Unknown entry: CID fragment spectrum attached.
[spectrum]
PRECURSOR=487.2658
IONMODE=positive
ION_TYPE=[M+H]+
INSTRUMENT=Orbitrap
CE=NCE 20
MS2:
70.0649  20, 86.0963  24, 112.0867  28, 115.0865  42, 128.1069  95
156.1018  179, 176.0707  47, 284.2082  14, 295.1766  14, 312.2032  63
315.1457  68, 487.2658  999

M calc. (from [M+H]+): 487.2658 - 1.0073 = 486.2585 Da
The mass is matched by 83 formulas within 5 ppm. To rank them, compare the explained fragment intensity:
C22H36F2N6O2S -0.7 ppm, 100%
C24H34N6O5 -1.1 ppm, 100%
C15H36FN10O5P -1.3 ppm, 98%
C23H40FN4O2PS -1.7 ppm, 98%
C24H42N2O4S2 -0.2 ppm, 95%
Rather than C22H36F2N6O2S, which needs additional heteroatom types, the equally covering C24H34N6O5 is selected (-1.1 ppm, RDBE 11).
Product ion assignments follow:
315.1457 C16H19N4O3+, loss of C8H16N2O2
312.2032 C14H26N5O3+, loss of C10H9NO2
176.0707 C10H10NO2+, loss of C14H25N5O3
156.1018 C8H14NO2+, loss of C16H21N5O3
128.1069 C7H14NO+, loss of C17H21N5O4
Interpreted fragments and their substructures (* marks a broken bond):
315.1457 *C(CCCN=C(N)N)C(=O)Nc1ccc2c(C)cc(=O)oc2c1
312.2032 *C(=O)C(CCCN=C(N)N)NC(=O)C(CC(C)C)NC(C)=O
176.0707 *Nc1ccc2c(C)cc(=O)oc2c1
156.1018 *C(=O)C(CC(C)C)NC(C)=O
Everything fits Ac-Leu-Arg-AMC, C24H34N6O5, SMILES CC(=O)NC(CC(C)C)C(=O)NC(CCCN=C(N)N)C(=O)Nc1ccc2c(C)cc(=O)oc2c1.
Record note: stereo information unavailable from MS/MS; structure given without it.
